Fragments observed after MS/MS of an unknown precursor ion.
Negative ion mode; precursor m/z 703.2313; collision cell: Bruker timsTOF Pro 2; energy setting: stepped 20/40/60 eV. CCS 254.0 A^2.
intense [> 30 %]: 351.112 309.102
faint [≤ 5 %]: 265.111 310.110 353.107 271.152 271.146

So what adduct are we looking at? [2M-H]-. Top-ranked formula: C17H21ClN2O4. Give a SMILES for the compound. CC(=O)N(CC(=O)O)C1CCCN(C(=O)c2cccc(Cl)c2)CC1.
